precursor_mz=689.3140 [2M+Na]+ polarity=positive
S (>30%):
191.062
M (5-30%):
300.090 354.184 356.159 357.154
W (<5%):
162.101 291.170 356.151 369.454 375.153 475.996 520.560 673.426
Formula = C16H23N5OS
Precursor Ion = C32H46N10NaO2S2+
Fragments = 356.151 C16H23N5NaOS+, 300.090 C12H15N5NaOS+, 191.062 C8H12N2NaS+
Smiles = CC(C)(C)n1nccc1NC(=O)NCCc1nc2c(s1)CCC2
Name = 3-(1-tert-butyl-1H-pyrazol-5-yl)-1-(2-{4H,5H,6H-cyclopenta[d][1,3]thiazol-2-yl}ethyl)urea
Instrument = Bruker timsTOF Pro 2
Collision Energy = 60 eV
Ccs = 263.7
